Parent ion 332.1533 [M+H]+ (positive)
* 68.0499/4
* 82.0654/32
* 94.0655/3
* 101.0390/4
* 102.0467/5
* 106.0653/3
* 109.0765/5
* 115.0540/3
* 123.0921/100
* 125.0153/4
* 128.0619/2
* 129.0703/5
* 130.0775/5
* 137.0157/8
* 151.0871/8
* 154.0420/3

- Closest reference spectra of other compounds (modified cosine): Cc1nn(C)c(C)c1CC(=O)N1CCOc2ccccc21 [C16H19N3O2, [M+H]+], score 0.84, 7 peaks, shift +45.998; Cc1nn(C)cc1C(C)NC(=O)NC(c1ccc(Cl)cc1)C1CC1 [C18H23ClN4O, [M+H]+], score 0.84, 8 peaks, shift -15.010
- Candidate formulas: C12H26FNO6S (-1.4 ppm), C18H22ClN3O (+2.7 ppm), C11H19ClFN9 (+7.3 ppm), C8H17F4N9O (-9.6 ppm); 44 CHNOPSFCl formulas within 10 ppm
- Determine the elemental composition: C18H22ClN3O
- PRECURSOR_FORMULA: C18H23ClN3O+
- Can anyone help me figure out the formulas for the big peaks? 151.0871 C8H11N2O+; 123.0921 C7H11N2+; 82.0654 C5H8N+
- SMILES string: Cc1nn(C)c(C)c1CC(=O)NC1(c2ccc(Cl)cc2)CCC1
- Which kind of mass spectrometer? Bruker timsTOF Pro 2
- Energy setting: 60 eV
- Collision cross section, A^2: 182.5
